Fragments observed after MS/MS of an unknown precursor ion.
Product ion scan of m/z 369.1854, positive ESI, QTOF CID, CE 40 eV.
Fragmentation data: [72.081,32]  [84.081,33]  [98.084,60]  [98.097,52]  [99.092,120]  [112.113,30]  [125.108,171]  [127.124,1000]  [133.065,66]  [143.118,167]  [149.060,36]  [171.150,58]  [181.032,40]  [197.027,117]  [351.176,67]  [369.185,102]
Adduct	[M+H]+
Neutral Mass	368.1770
Precursor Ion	C18H29N2O4S+
Fragments	197.027 C9H9O3S+; 143.118 C7H15N2O+; 127.124 C7H15N2+; 125.108 C7H13N2+; 99.092 C5H11N2+
Formula	C18H28N2O4S
Rdbe	6
Groups	alcohol, tertiary amine, sulfonamide, benzene ring, piperazine
Smiles	CCC1CN(S(=O)(=O)c2ccc3c(c2)CCCO3)CCN1CC(C)O
